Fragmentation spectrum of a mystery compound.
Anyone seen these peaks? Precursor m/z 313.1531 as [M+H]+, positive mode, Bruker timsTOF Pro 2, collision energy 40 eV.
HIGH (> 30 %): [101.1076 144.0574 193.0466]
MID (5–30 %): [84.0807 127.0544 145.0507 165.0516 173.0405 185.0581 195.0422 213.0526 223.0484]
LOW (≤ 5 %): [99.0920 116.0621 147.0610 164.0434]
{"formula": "C16H19F3N2O", "smiles": "CC1CNCCN1C(=O)C1CC1c1ccccc1C(F)(F)F"}
